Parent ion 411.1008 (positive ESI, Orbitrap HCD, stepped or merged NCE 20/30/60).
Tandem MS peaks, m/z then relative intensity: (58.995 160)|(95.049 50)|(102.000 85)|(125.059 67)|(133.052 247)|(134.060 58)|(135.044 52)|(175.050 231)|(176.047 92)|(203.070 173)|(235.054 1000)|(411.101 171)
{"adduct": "[M+H]+", "neutral_mass": "410.0936", "precursor_ion": "C21H19N2O5S+", "fragments": "235.054 C11H11N2O2S+, 203.070 C12H11O3+, 176.047 C10H8O3+, 175.050 C9H7N2O2+, 135.044 C8H7O2+, 95.049 C6H7O+, 58.995 C2H3S+", "formula": "C21H18N2O5S", "groups": "methoxy; thioether; benzene ring", "smiles": "COc1cccc(-c2nnc(SCCOc3ccc4c(C)cc(=O)oc4c3)o2)c1", "name": "7-(2-{[5-(3-methoxyphenyl)-1,3,4-oxadiazol-2-yl]sulfanyl}ethoxy)-4-methyl-2H-chromen-2-one"}
